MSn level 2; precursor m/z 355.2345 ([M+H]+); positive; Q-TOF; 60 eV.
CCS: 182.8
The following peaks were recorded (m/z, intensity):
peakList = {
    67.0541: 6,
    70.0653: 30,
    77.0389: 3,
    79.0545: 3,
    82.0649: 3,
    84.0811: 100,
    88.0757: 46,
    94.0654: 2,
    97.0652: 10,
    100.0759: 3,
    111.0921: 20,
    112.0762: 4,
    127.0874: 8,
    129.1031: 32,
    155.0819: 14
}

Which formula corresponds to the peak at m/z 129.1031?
C6H13N2O+
m/z 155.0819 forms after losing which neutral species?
C10H20N2O2
Do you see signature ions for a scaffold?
84.0811 = tetrahydropyridinium (piperidine type)
Chemical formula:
C17H30N4O4
SMILES:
CN1CCCC(NC(=O)NCC2(N3CCOCC3)CCOCC2)C1=O
